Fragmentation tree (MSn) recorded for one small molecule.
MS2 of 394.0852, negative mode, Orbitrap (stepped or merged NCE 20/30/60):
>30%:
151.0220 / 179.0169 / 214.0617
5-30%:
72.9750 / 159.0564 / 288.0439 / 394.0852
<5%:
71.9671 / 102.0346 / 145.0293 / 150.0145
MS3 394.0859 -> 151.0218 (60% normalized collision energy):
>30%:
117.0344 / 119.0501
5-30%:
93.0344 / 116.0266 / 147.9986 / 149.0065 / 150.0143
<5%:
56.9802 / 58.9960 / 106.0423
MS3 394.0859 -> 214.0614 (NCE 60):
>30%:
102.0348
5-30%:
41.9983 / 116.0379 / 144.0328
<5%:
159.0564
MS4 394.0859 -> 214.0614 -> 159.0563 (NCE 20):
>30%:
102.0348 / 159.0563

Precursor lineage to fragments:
C20H16N3O4S- -(C12H9N3O3)-> C8H7OS-
Q: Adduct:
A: [M-H]-
Q: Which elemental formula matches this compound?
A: C20H17N3O4S
Q: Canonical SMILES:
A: C1(=O)NC(=O)C(Cc2ccc(OCc3nc4ccccc4c(=O)n3C)cc2)S1
Q: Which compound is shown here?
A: Balaglitazone
